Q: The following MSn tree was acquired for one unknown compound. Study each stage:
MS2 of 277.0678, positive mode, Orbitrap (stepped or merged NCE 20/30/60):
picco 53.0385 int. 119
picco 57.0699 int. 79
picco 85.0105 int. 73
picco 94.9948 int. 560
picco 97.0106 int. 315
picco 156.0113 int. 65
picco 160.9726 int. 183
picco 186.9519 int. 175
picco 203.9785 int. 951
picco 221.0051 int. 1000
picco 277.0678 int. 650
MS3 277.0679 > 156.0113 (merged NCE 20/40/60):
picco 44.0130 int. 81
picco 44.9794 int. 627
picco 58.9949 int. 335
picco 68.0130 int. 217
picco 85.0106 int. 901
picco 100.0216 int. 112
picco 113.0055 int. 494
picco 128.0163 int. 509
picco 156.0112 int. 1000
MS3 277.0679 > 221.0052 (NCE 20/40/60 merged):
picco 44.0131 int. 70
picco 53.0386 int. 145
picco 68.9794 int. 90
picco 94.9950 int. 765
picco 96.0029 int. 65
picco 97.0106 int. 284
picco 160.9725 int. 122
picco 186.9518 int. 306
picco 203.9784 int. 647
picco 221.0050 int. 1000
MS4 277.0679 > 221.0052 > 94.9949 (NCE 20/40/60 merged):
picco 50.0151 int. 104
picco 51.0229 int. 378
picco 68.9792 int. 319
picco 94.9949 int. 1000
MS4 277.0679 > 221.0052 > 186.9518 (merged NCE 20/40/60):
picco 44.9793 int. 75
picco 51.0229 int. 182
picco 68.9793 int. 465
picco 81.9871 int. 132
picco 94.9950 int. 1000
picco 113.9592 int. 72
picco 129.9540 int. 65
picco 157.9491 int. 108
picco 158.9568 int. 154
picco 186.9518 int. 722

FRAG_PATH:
C10H17N2O3S2+ -(C4H8)-> C6H9N2O3S2+ -(CH6N2O3S)-> C5H3S+
C10H17N2O3S2+ -(C4H8)-> C6H9N2O3S2+ -(H6N2)-> C6H3O3S2+
Ion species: [M+H]+. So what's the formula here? C10H16N2O3S2. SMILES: c1(C(=O)NC(C)CC)cc(S(N)(=O)=O)c(C)s1.
